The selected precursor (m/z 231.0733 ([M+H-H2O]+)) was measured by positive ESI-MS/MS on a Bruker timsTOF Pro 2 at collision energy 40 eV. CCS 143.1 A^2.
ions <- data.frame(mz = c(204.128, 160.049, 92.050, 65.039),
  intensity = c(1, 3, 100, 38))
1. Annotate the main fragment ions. 92.050 C6H6N+
2. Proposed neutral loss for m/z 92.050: C7H3F2N
3. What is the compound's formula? C13H10F2N2O
4. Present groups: amide; benzene ring; pyridine; aryl fluoride
5. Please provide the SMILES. O=C(NCc1ccccn1)c1ccc(F)cc1F
